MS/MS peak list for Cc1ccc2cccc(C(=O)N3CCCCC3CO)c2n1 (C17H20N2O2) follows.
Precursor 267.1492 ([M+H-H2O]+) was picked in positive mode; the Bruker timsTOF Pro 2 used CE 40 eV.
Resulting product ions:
m/e:
115.0553; 142.0656; 156.0808; 169.0765; 170.0608; 267.1496
relative abundance:
15; 36; 3; 4; 100; 23
assignment:
-; C10H8N+; -; C11H9N2+; C11H8NO+; C17H19N2O+
CCS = 165.6
